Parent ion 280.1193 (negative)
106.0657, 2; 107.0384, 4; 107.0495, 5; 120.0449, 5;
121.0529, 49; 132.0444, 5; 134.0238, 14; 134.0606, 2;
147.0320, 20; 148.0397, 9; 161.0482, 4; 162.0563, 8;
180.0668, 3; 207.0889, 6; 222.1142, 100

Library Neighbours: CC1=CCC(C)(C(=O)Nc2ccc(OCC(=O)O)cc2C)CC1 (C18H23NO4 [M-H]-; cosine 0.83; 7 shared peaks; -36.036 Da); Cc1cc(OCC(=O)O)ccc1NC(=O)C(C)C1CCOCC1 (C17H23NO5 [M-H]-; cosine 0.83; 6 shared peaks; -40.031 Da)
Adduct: [M-H]-
Formula: C14H19NO5
Groups: carboxylic acid, amide, benzene ring
Smiles: Cc1cc(OCC(=O)O)ccc1NC(=O)COC(C)C
Instrument: Bruker timsTOF Pro 2
Collision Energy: 40 eV
Ccs: 173.3
